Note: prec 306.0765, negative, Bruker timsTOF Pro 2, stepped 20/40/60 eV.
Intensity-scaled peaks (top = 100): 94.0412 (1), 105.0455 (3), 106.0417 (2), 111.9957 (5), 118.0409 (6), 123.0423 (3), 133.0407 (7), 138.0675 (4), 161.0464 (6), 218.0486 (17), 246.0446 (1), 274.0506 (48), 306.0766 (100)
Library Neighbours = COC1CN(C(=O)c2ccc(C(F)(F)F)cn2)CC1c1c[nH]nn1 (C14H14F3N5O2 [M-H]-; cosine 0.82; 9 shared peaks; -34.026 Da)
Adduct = [M-H]-
Candidate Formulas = C10H17N3O6S (-0.1 ppm), C13H14ClN5O2 (+0.6 ppm), C8H11F2N7O4 (-0.9 ppm), C9H20Cl2FN3O3 (-9.1 ppm); 57 CHNOPSFCl formulas within 10 ppm
Formula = C13H14ClN5O2
Fragments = 274.0506 C12H9ClN5O-, 161.0464 C7H5N4O-, 133.0407 C7H5N2O-, 118.0409 C6H4N3-, 111.9957 C5H3ClN-
Rdbe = 9
Smiles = C1(c2c[nH]nn2)CN(C(=O)c2ccncc2Cl)CC1OC
